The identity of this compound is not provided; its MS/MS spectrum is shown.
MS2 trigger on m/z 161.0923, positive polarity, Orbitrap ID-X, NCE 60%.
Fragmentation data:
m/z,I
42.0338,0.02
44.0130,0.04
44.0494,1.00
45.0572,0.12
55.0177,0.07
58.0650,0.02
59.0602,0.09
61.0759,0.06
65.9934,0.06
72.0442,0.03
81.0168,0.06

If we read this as [M+H]+, the neutral should be 161.0923 - 1.0073 = 160.0850 Da.
The 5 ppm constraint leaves C6H12N2O3 alone (+1.4 ppm, RDBE 2).
Here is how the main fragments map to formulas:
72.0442 C3H6NO+, loss of C3H7NO2
61.0759 C2H9N2+, loss of C4H4O3
59.0602 C2H7N2+, loss of C4H6O3
55.0177 C3H3O+, loss of C3H10N2O2
45.0572 C2H7N+, loss of C4H6NO3
44.0494 C2H6N+, loss of C4H7NO3
44.0130 CH2NO+, loss of C5H11NO2
Suggested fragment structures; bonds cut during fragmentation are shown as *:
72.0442 *CCC(=O)N*
61.0759 *NN(C)C
59.0602 *NN(C)C
How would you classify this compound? Fatty acids and conjugates
Here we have Daminozide, C6H12N2O3, whose SMILES is CN(C)NC(=O)CCC(=O)O.
